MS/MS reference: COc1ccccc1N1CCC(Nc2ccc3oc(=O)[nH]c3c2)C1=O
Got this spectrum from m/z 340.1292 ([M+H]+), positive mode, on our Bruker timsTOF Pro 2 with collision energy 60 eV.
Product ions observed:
**LESS ABUNDANT, 5 to 30%** 136.076; 150.043; 94.053; 106.066; 77.040; 93.058
**ABUNDANT, over 30%** 120.045; 121.053
